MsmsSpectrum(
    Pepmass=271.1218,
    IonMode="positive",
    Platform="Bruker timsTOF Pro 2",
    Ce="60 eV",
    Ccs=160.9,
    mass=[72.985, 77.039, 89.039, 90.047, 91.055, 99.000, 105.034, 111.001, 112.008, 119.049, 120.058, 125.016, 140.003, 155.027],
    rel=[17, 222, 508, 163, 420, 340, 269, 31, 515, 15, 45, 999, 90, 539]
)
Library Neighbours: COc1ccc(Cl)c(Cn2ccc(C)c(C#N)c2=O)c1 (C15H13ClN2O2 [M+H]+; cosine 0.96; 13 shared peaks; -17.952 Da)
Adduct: [M+H]+
Candidate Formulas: C10H20ClFN2O3 (-0.5 ppm), C11H15F5N2 (-3.8 ppm), C13H19ClN2O2 (+3.8 ppm), C8H20Cl2N6 (+6.9 ppm), C9H23N2O3PS (-8.1 ppm); 24 CHNOPSFCl formulas within 10 ppm
Formula: C13H19ClN2O2
Precursor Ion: C13H20ClN2O2+
Diagnostic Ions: 125.016 = chlorobenzyl, 91.055 = benzyl/tropylium, 77.039 = phenyl
Rdbe: 5
Smiles: CCC(C)(NCc1cc(OC)ccc1Cl)C(N)=O
Name: 2-{[(2-chloro-5-methoxyphenyl)methyl]amino}-2-methylbutanamide
